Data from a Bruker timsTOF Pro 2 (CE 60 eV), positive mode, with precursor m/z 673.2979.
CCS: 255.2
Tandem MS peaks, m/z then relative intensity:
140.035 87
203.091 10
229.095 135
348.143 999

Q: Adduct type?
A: [2M+Na]+
Q: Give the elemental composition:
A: C17H19N5O2
Q: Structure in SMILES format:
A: O=C1CC2(CCCCC2)C(=O)N1Cc1nnnn1-c1ccccc1
Q: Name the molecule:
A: 2-[(1-phenyl-1H-1,2,3,4-tetrazol-5-yl)methyl]-2-azaspiro[4.5]decane-1,3-dione
